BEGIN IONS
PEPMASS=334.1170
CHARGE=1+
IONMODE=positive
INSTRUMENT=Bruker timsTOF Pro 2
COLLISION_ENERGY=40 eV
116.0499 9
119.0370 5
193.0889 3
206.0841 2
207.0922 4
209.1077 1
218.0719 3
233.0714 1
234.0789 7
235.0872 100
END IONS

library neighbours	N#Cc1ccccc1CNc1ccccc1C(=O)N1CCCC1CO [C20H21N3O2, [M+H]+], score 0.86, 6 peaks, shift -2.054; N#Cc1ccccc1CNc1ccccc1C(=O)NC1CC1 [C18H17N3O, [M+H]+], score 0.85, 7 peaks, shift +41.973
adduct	[M+H]+
formula	C17H14F3N3O
fragments	235.0872 C15H11N2O+, 234.0789 C15H10N2O+, 207.0922 C14H11N2+, 119.0370 C7H5NO+, 116.0499 C8H6N+
smiles	N#Cc1ccccc1CNc1ccccc1C(=O)NCC(F)(F)F
